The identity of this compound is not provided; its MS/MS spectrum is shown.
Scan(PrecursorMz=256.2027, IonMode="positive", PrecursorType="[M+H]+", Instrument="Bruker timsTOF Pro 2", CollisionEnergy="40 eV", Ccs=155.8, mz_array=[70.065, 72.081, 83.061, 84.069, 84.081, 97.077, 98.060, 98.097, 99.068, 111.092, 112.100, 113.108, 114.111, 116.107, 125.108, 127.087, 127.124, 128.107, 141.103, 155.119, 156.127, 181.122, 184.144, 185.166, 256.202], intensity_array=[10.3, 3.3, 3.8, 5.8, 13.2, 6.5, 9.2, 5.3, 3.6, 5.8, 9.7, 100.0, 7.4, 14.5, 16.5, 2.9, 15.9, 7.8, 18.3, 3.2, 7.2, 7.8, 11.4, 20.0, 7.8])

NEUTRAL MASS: 255.1947
DIAGNOSTIC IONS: 70.065 = pyrrolinium (proline/pyrrolidine immonium)
FORMULA: C13H25N3O2
GROUPS: lactam, alcohol, tertiary amine, piperazine
SMILES: CCC(CO)N1CCN(C2CCN(C)C2=O)CC1
